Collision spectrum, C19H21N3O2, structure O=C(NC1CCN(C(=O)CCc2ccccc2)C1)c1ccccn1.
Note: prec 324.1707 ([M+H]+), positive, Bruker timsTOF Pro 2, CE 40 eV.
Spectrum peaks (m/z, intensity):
over 30% at m/z 105.0704 [C8H9+], 106.0294 [C6H4NO+], 146.0722 [C8H8N3+], 175.0871 [C10H11N2O+], 192.1138 [C10H14N3O+].
5 to 30% at m/z 70.0655 [C4H8N+], 78.0341 [C5H4N+], 91.0549 [C7H7+], 123.0558 [C6H7N2O+], 135.0560 [C7H7N2O+], 145.0772 [C9H9N2+], 163.0873 [C9H11N2O+].
up to 5% at m/z 77.0386 [C6H5+], 79.0543 [C6H7+], 103.0544 [C8H7+], 157.0767 [C10H9N2+], 174.1024 [C10H12N3+], 231.1488.
CCS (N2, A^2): 176.4
